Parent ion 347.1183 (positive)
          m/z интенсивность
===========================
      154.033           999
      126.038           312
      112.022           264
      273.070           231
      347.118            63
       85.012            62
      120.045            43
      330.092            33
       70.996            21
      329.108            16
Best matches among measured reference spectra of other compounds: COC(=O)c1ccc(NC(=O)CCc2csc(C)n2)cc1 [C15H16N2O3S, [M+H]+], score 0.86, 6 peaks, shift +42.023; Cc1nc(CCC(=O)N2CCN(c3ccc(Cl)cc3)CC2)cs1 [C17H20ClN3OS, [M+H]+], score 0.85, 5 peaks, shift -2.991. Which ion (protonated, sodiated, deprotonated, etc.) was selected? [M+H]+. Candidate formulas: C12H26O7S2 (-2.8 ppm), C16H18N4O3S (+3.1 ppm), C12H23FO8S (+3.6 ppm), C13H22ClF3N2OS (+4.8 ppm); 89 CHNOPSFCl formulas within 10 ppm. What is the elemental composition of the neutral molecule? C16H18N4O3S. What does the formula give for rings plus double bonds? 10. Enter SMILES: c1sc(C)nc1CCC(=O)Nc1ccc(C(=O)NCC(N)=O)cc1. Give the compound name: N-{4-[(carbamoylmethyl)carbamoyl]phenyl}-3-(2-methyl-1,3-thiazol-4-yl)propanamide. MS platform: Bruker timsTOF Pro 2. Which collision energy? 20/40/60 eV combined. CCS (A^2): 194.7.
